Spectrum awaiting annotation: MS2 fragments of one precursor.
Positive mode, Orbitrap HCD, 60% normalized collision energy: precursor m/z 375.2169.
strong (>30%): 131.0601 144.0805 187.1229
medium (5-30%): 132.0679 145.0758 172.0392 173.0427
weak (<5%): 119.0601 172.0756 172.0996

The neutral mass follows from [M+H]+ as 375.2169 - 1.0073 = 374.2096 Da.
Of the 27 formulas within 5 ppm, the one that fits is C23H26N4O (-2.8 ppm, RDBE 13).
The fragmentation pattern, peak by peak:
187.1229 C12H15N2+, loss of C11H12N2O
145.0758 C9H9N2+, loss of C14H18N2O
144.0805 C10H10N+, loss of C13H17N3O
132.0679 C8H8N2+, loss of C15H19N2O
131.0601 C8H7N2+, loss of C15H20N2O
So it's CC(C)CC(NC(=O)Cc1cn(C)c2ccccc12)c1nc2ccccc2[nH]1, which fits C23H26N4O.
